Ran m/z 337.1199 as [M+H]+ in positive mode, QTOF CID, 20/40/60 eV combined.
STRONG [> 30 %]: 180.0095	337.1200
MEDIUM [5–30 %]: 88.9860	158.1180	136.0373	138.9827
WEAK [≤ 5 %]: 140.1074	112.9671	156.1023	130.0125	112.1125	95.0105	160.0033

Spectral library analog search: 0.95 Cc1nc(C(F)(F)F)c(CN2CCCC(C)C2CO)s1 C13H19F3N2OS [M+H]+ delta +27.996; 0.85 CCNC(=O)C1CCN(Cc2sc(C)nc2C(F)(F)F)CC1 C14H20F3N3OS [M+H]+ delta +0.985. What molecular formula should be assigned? C14H19F3N2O2S. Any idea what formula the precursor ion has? C14H20F3N2O2S+. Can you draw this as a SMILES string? Cc1nc(C(F)(F)F)c(CN2C(C)CCC(C(=O)O)C2C)s1.
